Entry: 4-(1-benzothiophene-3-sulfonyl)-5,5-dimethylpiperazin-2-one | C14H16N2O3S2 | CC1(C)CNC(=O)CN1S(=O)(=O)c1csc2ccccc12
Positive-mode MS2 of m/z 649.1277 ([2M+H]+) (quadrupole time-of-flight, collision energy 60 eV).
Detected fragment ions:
peak_mz | 72.081 | 82.066 | 84.082 | 99.093 | 111.092 | 127.086 | 128.095 | 133.011 | 149.006 | 151.000 | 162.038 | 163.054 | 180.978 | 191.049 | 196.973 | 225.999 | 297.072
I(rel) | 27 | 15 | 7 | 4 | 12 | 20 | 5 | 26 | 25 | 2 | 4 | 4 | 13 | 12 | 100 | 7 | 9
ann | C4H10N+ | C5H8N+ | C5H10N+ | C5H11N2+ | C6H11N2+ | C6H11N2O+ | C6H12N2O+ | C8H5S+ | - | - | - | - | C8H5OS2+ | - | C8H5O2S2+ | C9H8NO2S2+ | C13H17N2O2S2+
CCS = 241.4
